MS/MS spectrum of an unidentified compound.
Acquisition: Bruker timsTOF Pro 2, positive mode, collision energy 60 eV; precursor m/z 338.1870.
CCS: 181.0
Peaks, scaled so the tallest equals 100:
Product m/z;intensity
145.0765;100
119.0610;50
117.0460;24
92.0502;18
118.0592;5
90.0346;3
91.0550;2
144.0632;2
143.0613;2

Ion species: [M+H]+
Anyone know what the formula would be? C20H23N3O2
Report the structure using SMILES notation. COc1cccc(C2CC(O)CN2Cc2cn3c(C)cccc3n2)c1
